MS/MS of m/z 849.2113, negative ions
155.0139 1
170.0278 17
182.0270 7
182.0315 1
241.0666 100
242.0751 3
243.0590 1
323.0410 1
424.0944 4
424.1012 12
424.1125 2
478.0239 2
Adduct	[2M-H]-
Formula	C18H23N3O5S2
Smiles	Cc1ccc(S(=O)(=O)NCCC(=O)NCCc2ccc(S(N)(=O)=O)cc2)cc1
Instrument	Bruker timsTOF Pro 2
Collision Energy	60 eV
Ccs	265.1
